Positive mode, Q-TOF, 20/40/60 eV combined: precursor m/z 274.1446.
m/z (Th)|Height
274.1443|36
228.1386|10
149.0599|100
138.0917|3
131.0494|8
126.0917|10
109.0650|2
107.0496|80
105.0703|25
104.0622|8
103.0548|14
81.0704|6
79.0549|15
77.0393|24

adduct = [M+H]+
formula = C16H19NO3
smiles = O=C(O)Cc1ccc(CNC(=O)C2CC=CCC2)cc1
